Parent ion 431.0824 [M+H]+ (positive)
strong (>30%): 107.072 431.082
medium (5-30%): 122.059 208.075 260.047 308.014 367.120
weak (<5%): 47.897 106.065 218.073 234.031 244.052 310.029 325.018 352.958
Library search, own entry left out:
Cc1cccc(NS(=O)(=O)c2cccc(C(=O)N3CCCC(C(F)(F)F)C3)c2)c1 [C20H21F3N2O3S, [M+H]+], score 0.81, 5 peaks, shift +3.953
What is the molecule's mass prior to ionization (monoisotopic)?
430.0754
State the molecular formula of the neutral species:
C21H19ClN2O4S
Suggested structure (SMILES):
COc1ccc(NC(=O)c2ccc(Cl)c(S(=O)(=O)Nc3cccc(C)c3)c2)cc1
MS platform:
Orbitrap ID-X
CE:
NCE 20
